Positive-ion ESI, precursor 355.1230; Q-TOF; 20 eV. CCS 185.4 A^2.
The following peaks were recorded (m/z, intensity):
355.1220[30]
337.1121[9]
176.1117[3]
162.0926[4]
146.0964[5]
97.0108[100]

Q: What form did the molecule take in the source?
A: [M+H]+
Q: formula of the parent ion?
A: C18H19N4O2S+
Q: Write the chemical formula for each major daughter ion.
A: 337.1121 C18H17N4OS+, 162.0926 C10H12NO+, 146.0964 C10H12N+, 97.0108 C5H5S+
Q: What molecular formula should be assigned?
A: C18H18N4O2S
Q: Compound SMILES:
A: O=C(c1cn(Cc2cccs2)nn1)N1CCc2ccccc2C1CO
Q: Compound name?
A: (2-{1-[(thiophen-2-yl)methyl]-1H-1,2,3-triazole-4-carbonyl}-1,2,3,4-tetrahydroisoquinolin-1-yl)methanol
